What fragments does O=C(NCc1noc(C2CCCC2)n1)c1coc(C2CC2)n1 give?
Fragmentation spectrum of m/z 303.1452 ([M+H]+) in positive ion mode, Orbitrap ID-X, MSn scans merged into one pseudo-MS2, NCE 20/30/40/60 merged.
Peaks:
add_peak(53.0385, 56) add_peak(69.0697, 13) add_peak(80.0493, 18) add_peak(108.0443, 5) add_peak(136.0394, 20) add_peak(154.0498, 100) add_peak(165.0659, 52) add_peak(169.0972, 4) add_peak(189.0772, 10) add_peak(207.0878, 23) add_peak(285.1346, 8) add_peak(303.1454, 29)
